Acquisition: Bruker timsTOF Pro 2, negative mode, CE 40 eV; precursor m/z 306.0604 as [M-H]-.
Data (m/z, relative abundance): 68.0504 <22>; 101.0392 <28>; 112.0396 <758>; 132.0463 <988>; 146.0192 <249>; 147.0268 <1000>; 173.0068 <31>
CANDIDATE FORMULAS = C15H14FNO3S (-0.5 ppm), C10H17N3O4S2 (+5.3 ppm), C15H9N5O3 (-9.3 ppm); 57 CHNOPSFCl formulas within 10 ppm
FORMULA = C15H14FNO3S
SMILES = O=C(Cc1csc2ccccc12)N1CCC(F)(C(=O)O)C1
NAME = 1-[2-(1-benzothiophen-3-yl)acetyl]-3-fluoropyrrolidine-3-carboxylic acid
